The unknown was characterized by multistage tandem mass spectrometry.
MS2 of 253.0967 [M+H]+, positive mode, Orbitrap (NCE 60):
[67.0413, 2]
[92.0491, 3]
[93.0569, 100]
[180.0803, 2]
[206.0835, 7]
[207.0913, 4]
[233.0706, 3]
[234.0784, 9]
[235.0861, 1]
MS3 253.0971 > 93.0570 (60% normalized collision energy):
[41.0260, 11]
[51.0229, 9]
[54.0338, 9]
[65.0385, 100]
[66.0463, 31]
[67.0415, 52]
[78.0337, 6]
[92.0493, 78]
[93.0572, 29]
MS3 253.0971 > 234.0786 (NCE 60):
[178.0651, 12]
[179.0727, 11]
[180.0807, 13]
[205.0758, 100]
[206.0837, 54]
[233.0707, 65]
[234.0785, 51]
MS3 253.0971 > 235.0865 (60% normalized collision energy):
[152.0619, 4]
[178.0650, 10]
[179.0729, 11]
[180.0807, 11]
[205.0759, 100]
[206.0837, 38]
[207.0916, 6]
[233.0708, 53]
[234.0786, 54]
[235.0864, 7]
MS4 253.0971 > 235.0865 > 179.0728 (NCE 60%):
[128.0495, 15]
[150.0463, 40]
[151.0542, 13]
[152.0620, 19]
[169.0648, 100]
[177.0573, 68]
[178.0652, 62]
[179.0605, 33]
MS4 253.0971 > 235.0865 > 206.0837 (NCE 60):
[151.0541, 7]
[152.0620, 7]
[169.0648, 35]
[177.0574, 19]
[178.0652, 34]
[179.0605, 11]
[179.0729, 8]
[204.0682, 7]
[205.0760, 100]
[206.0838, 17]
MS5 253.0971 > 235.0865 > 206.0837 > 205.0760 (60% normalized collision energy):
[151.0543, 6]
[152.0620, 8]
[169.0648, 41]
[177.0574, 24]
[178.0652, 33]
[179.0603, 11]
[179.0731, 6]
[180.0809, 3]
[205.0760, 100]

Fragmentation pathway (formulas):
C15H13N2O2+ -(C9H6NO2)-> C6H7N+
C15H13N2O2+ -(H3O)-> C15H10N2O+
C15H13N2O2+ -(H2O)-> C15H11N2O+ -(CHO)-> C14H10N2+ -(H)-> C14H9N2+
Molecular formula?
C15H12N2O2
Elucidated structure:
c1cccc2c1cc(C(=O)O)n2Cc1ccncc1
